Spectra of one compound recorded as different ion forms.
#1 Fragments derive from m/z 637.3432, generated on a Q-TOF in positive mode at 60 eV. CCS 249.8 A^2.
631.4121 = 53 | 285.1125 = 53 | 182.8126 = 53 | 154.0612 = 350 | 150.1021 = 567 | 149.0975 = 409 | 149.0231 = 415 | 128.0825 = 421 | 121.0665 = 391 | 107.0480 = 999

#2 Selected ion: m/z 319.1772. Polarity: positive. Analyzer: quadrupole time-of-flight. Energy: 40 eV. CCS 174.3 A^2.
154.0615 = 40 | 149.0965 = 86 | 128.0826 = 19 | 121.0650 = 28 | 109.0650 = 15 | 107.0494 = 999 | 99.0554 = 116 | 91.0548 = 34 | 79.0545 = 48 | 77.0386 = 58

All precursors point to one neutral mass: 318.1680 from 637.3432 as [2M+H]+; 318.1699 from 319.1772 as [M+H]+.
What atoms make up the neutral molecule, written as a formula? C16H22N4O3
Can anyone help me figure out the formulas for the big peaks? from the [2M+H]+ precursor, 154.0612 C6H8N3O2+; 149.0975 C10H13O+; 128.0825 C5H10N3O+; 121.0665 C8H9O+; 107.0480 C7H7O+
Any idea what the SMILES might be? c1ccc(CNC(=O)NCCc2nc(C)no2)c(OC(C)C)c1
